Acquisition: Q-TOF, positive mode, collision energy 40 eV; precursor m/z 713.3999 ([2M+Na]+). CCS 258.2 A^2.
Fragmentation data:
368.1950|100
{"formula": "C19H27N3O3", "fragments": "368.1950 C19H27N3NaO3+"}
